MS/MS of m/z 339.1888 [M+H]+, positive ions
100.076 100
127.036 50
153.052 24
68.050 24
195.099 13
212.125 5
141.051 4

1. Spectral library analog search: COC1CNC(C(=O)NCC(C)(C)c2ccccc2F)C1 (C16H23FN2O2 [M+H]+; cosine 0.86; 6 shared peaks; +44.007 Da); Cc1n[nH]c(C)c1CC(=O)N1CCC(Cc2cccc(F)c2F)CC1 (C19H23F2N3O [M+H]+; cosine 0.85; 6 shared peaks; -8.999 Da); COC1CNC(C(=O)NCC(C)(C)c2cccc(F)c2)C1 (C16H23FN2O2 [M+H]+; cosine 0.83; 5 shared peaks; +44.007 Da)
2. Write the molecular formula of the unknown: C18H24F2N2O2
3. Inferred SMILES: C1(C(=O)NCC2(c3c(F)cccc3F)CCCC2)CC(OC)CN1
4. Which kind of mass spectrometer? Bruker timsTOF Pro 2
5. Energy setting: 40 eV
6. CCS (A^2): 179.7
